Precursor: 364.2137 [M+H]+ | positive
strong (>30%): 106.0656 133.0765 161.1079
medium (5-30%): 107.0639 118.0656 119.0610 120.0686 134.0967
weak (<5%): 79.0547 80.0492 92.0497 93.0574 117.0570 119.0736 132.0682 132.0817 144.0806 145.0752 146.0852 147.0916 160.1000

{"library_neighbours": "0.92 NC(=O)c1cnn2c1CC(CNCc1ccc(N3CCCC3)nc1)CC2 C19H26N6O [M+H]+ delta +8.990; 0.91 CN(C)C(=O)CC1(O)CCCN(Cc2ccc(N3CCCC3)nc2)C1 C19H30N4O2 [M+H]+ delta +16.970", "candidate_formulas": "C21H25N5O (+1.4 ppm), C13H29N7O3S (+3.2 ppm), C13H29F4N5S (-4.3 ppm), C18H31F2NO2S (+5.7 ppm), C13H26FN7O4 (+9.3 ppm); 32 CHNOPSFCl formulas within 10 ppm", "formula": "C21H25N5O", "precursor_ion": "C21H26N5O+", "fragments": "161.1079 C10H13N2+; 160.1000 C10H12N2+; 144.0806 C10H10N+; 133.0765 C8H9N2+; 132.0817 C9H10N+; 120.0686 C7H8N2+; 119.0610 C7H7N2+; 118.0656 C8H8N+", "rdbe": "12", "groups": "alcohol; benzene ring; pyridine; pyrrolidine; pyrazole", "smiles": "OCCn1nc(-c2ccccc2)cc1NCc1ccc(N2CCCC2)nc1", "instrument": "Bruker timsTOF Pro 2", "collision_energy": "60 eV", "ccs": "196.1"}
